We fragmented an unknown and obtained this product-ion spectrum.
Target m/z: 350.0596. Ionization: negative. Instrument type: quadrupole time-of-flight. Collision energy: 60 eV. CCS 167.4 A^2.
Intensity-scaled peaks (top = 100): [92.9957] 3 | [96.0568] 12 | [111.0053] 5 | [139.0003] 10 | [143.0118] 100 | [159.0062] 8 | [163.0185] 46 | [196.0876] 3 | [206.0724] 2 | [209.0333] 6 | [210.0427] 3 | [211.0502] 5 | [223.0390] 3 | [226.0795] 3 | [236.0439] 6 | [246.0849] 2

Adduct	[M-H]-
Neutral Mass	351.0665
Precursor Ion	C13H12F4N3O2S-
Fragments	143.0118 C7H2F3-; 96.0568 C4H6N3-
Formula	C13H13F4N3O2S
Rdbe	7
Groups	aniline nitrogen, sulfonamide, benzene ring, pyrazole, trifluoromethyl, aryl fluoride
Smiles	CCn1ncc(C)c1NS(=O)(=O)c1ccc(C(F)(F)F)cc1F
Name	N-(1-ethyl-4-methyl-1H-pyrazol-5-yl)-2-fluoro-4-(trifluoromethyl)benzene-1-sulfonamide
